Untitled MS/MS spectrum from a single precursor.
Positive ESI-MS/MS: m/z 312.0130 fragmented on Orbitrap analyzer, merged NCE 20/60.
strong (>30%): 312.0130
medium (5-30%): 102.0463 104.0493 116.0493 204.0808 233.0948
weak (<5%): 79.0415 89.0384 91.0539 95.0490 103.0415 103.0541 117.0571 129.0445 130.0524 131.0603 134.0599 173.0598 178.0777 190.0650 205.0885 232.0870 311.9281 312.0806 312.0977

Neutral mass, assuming [M+H]+: 312.0130 - 1.0073 = 311.0057 Da.
The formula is C15H10BrN3 (-0.3 ppm, RDBE 12).
Taking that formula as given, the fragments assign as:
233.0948 C15H11N3+, loss of a bromine radical (Br)
232.0870 C15H10N3+, loss of hydrogen bromide (BrH)
The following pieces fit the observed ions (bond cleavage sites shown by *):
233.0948 *c1ccc(-c2nc3n(n2)Cc2ccccc2-3)cc1
232.0870 *c1ccc(-c2nc3n(n2)Cc2ccccc2-3)cc1
Verdict: Brc1ccc(-c2nc3n(n2)Cc2ccccc2-3)cc1 (formula C15H10BrN3).
